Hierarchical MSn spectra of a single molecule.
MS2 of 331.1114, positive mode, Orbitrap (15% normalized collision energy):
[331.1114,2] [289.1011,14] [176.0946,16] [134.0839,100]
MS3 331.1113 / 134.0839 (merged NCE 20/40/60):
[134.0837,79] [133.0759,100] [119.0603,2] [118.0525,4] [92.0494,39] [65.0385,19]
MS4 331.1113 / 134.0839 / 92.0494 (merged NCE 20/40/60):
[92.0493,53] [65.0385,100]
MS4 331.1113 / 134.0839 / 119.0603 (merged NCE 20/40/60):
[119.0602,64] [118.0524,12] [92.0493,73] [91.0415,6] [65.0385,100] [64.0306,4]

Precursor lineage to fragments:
C17H19N2O3S+, minus C9H9O3S gives C8H10N2+, minus C2H4N gives C6H6N+
C17H19N2O3S+, minus C9H9O3S gives C8H10N2+, minus CH3 gives C7H7N2+
Q: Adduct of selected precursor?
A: [M+H]+
Q: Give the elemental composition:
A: C17H18N2O3S
Q: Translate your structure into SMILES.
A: CC(=O)N1CCN(S(=O)(=O)c2ccc(C)cc2)c2ccccc21
